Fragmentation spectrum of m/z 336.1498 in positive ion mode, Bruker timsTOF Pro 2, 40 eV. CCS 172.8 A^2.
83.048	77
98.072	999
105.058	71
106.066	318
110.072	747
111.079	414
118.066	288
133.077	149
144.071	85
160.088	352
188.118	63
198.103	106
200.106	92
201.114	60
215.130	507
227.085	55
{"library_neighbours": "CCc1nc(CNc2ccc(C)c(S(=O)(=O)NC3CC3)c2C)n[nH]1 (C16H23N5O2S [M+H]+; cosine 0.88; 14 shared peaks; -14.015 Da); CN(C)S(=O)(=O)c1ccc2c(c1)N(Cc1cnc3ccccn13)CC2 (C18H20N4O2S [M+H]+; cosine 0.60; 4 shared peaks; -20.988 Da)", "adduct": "[M+H]+", "candidate_formulas": "C9H20F3N5O5 (+2.6 ppm), C15H21N5O2S (+2.8 ppm), C14H23ClF5N (-4.2 ppm), C11H21N5O7 (-4.7 ppm); 48 CHNOPSFCl formulas within 10 ppm", "formula": "C15H21N5O2S", "smiles": "c1ccc(S(=O)(=O)NC2CC2)c(C)c1NCc1n[nH]c(CC)n1"}
